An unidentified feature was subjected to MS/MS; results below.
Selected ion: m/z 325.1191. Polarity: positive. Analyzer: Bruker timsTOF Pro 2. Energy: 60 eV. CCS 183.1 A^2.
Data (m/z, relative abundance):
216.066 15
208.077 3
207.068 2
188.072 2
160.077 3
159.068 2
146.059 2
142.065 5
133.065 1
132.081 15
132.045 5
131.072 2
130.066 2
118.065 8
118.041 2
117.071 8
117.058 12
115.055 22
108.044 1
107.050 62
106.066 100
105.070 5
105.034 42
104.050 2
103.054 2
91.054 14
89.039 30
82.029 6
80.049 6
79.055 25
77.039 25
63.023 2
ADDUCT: [M+H]+
FRAGMENTS: 107.050 C7H7O+; 106.066 C7H8N+; 105.034 C7H5O+; 89.039 C7H5+; 79.055 C6H7+
FORMULA: C18H16N2O4
RDBE: 12
SMILES: c1(O)ccccc1NC(=O)c1ccc(CN2C(=O)CCC2=O)cc1
